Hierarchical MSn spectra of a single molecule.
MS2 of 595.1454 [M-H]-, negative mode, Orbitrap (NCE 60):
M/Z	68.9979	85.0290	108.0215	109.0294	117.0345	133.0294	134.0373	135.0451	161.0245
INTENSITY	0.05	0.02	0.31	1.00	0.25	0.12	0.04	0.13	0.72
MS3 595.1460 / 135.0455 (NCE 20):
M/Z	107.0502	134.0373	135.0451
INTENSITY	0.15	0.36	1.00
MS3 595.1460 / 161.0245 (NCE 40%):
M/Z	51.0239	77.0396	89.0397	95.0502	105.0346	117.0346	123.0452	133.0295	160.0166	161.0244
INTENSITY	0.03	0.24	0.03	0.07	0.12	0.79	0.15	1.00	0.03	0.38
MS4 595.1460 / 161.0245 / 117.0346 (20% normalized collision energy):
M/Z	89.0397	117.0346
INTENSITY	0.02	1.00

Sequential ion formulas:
C30H27O13-, minus C22H20O11 gives C8H7O2-
C30H27O13-, minus C21H22O10 gives C9H5O3-, minus CO2 gives C8H5O-
Elemental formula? C30H28O13
SMILES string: O=C1C=CC(O)(C=CC(=O)OCC2OC(Oc3ccc(O)cc3)C(O)C(OC(=O)C=CC3(O)C=CC(=O)C=C3)C2O)C=C1
